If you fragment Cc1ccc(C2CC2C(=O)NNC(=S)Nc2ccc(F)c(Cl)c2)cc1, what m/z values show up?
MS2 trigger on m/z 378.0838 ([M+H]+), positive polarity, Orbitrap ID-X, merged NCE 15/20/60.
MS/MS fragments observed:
mz = [91.054, 99.055, 115.054, 116.062, 120.080, 129.069, 131.085, 141.069, 144.057, 159.080, 169.076, 191.117, 220.010, 233.074]
intensity = [15, 5, 9, 6, 3, 5, 31, 20, 32, 100, 12, 30, 17, 5]
